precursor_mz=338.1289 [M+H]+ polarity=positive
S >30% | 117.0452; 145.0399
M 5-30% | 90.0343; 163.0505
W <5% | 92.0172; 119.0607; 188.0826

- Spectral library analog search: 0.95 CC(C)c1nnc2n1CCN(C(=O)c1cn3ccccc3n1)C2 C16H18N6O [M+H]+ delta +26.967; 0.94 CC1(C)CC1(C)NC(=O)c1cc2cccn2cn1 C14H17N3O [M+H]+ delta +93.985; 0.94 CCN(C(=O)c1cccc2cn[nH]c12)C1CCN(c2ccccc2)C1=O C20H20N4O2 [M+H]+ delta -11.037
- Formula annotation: C14H19N5O3S
- Key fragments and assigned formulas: 90.0343 C6H4N+
- In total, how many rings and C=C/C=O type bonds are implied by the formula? 8
- Molecular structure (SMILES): CC(C)(C)S(=O)(=O)CCNC(=O)c1cccc(-n2cnnn2)c1
- Instrument: Bruker timsTOF Pro 2
- CE: 40 eV
- Collision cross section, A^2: 182.7
